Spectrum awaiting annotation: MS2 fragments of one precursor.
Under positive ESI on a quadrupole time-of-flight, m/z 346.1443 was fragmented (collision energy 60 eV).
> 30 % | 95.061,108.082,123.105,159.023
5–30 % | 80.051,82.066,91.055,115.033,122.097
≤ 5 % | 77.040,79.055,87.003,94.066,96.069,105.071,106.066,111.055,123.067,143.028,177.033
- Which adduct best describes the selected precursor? [M+H]+
- Which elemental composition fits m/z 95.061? C5H7N2+
- Molecular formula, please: C14H23N3O5S
- List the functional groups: carboxylic acid, alcohol, sulfonamide, piperidine, imidazole
- Compound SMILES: CCn1cnc(S(=O)(=O)N2CCC(O)(C(C)(C)C(=O)O)CC2)c1
